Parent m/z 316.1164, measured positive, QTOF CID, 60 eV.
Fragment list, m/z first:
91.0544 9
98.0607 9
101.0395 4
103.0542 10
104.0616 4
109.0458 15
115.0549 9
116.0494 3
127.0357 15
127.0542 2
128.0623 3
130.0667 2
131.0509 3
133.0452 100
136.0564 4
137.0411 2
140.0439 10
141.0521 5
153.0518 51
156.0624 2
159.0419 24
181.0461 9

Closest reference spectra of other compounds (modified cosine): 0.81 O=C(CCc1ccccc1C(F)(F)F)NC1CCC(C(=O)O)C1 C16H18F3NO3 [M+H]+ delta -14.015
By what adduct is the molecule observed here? [M+H]+
Formula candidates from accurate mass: C10H14FN7O4 (0.0 ppm), C10H20ClF2N5S (-1.5 ppm), C15H16F3NO3 (+2.8 ppm); 47 CHNOPSFCl formulas within 10 ppm
Suggest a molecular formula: C15H16F3NO3
What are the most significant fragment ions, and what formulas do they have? 181.0461 C10H7F2O+; 159.0419 C8H6F3+; 133.0452 C9H6F+; 127.0357 C7H5F2+; 104.0616 C8H8+; 103.0542 C8H7+; 98.0607 C5H8NO+; 91.0544 C7H7+
Lost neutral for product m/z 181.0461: C5H10FNO2
Any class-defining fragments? 91.0544 = benzyl/tropylium
Functional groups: carboxylic acid, amide, benzene ring, trifluoromethyl
Canonical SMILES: O=C(CCc1cccc(C(F)(F)F)c1)NC1CC(C(=O)O)C1
